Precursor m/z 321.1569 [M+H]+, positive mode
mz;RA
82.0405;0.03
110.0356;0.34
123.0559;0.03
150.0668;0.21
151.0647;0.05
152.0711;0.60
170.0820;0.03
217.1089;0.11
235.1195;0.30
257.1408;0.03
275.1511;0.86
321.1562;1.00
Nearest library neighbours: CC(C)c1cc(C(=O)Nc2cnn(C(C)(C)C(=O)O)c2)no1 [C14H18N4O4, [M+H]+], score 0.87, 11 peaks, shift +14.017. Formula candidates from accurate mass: C15H20N4O4 (+3.6 ppm), C10H21ClN8O2 (+6.3 ppm), C12H24N4O4S (-6.9 ppm), C20H20N2O2 (-8.9 ppm); 33 CHNOPSFCl formulas within 10 ppm. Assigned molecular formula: C15H20N4O4. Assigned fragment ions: 275.1511 C14H19N4O2+; 235.1195 C11H15N4O2+; 152.0711 C8H10NO2+; 150.0668 C7H8N3O+; 110.0356 C4H4N3O+. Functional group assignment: carboxylic acid, amide, pyrazole. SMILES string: CC(C)(C)c1cc(C(=O)Nc2cnn(C(C)(C)C(=O)O)c2)no1. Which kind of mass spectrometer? Bruker timsTOF Pro 2. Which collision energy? 20/40/60 eV combined.
